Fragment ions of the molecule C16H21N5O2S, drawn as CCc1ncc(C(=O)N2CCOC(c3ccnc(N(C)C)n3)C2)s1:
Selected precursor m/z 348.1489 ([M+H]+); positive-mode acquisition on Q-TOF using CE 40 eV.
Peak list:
strong (>30%): 112.022 [C5H6NS+] 140.017 [C6H6NOS+] 183.059 [C8H11N2OS+]
medium (5-30%): 138.104 [C7H12N3+] 139.033 [C6H7N2S+] 142.014 164.082 [C8H10N3O+] 166.098 [C8H12N3O+]
weak (<5%): 114.017 136.088 [C7H10N3+] 185.056 277.111 [C13H17N4OS+]
Ion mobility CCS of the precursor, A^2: 179.5
